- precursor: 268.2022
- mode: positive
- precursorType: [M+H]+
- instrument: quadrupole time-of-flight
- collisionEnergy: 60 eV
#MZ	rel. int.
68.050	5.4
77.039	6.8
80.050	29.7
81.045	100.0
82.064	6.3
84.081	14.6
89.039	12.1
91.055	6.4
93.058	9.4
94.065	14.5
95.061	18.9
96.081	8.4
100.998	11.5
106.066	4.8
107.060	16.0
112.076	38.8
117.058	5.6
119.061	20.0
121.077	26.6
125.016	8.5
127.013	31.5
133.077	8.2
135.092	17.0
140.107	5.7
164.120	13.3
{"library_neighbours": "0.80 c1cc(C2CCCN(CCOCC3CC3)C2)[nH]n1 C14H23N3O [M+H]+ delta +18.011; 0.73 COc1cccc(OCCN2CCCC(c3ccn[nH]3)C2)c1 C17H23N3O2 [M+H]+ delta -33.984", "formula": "C14H25N3O2", "fragments": "112.076 C6H10NO+, 81.045 C4H5N2+, 80.050 C5H6N+", "diagnostic_ions": "84.081 = tetrahydropyridinium (piperidine type)", "smiles": "O(CC)C(CN1CCCC(c2ccn[nH]2)C1)OCC"}
